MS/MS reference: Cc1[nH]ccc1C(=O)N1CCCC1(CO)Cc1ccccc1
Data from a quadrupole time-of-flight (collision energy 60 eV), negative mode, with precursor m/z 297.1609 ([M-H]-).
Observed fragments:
│ mz │ Relative │ annotation │
│ 78.0351 │ 11 │ C5H4N- │
│ 80.0503 │ 100 │ C5H6N- │
│ 82.0651 │ 3 │ C5H8N- │
│ 92.0584 │ 2 │  │
│ 105.0449 │ 18 │ C6H5N2- │
│ 106.0754 │ 3 │  │
│ 107.0612 │ 4 │ C6H7N2- │
│ 108.0454 │ 19 │ C6H6NO- │
│ 117.0467 │ 2 │ C7H5N2- │
│ 145.0412 │ 4 │ C8H5N2O- │
│ 155.0637 │ 4 │ C10H7N2- │
│ 159.0569 │ 5 │ C9H7N2O- │
│ 159.0816 │ 3 │ C11H11O- │
│ 170.0491 │ 3 │  │
│ 187.0888 │ 7 │ C11H11N2O- │
│ 189.1004 │ 6 │  │
│ 189.1163 │ 2 │ C12H15NO- │
│ 191.0859 │ 4 │  │
Ion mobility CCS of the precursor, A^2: 173.1
